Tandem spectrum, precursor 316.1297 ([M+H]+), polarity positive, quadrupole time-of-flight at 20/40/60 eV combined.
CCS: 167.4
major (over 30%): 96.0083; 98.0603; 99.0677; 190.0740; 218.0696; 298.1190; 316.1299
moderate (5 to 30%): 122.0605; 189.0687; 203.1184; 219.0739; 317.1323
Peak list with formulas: 298.1190 C16H16N3O3+; 203.1184 C12H15N2O+; 190.0740 C10H10N2O2+; 122.0605 C7H8NO+; 99.0677 C5H9NO+; 98.0603 C5H8NO+; 96.0083 C4H2NO2+
Peak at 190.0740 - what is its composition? C10H10N2O2+
Precursor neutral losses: H2O (water) to 298.1190
What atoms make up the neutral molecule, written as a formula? C16H17N3O4
Top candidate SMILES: c1(C(=O)Nc2ccc(OC3CCN(C)C3=O)cc2C)cocn1
